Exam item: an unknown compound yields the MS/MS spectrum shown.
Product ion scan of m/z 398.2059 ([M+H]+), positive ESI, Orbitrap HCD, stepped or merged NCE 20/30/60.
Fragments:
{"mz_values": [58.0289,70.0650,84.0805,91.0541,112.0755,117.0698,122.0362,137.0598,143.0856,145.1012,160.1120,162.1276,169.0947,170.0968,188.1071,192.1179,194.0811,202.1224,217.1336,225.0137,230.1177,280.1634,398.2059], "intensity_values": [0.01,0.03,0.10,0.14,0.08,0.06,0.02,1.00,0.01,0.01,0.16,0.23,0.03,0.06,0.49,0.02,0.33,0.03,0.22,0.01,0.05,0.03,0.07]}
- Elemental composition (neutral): C22H27N3O4
- Which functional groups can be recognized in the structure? amide, methoxy, urea, benzene ring, pyrrolidine
- Any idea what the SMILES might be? COc1cc(CNC(=O)N2CCCC2Cc2ccccc2)ccc1OCC(N)=O
- Best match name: 2-benzyl-N-{[4-(carbamoylmethoxy)-3-methoxyphenyl]methyl}pyrrolidine-1-carboxamide
